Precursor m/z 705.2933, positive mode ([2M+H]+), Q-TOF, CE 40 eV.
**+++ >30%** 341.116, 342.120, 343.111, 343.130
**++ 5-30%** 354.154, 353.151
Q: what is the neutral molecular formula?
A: C15H23F3N2O2S
